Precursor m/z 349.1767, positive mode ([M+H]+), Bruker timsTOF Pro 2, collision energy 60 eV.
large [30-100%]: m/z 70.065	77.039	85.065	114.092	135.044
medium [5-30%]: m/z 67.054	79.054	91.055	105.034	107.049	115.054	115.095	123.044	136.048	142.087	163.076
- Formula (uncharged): C18H24N2O5
- Structural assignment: O=C(CN1CCCCC(O)C1=O)NCc1cccc2c1OCCCO2
- Any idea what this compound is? N-[(3,4-dihydro-2H-1,5-benzodioxepin-6-yl)methyl]-2-(3-hydroxy-2-oxoazepan-1-yl)acetamide
